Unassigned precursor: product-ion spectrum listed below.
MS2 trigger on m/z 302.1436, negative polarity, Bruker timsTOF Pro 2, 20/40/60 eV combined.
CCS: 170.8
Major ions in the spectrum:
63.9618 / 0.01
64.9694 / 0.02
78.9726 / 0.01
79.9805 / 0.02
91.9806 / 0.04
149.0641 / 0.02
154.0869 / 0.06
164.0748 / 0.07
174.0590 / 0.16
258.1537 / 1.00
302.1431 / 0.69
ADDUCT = [M-H]-
FORMULA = C14H25NO4S
GROUPS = carboxylic acid, sulfonamide, pyrrolidine
SMILES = CC(C)(C)CCS(=O)(=O)N1CCC2(C(=O)O)CCCC12
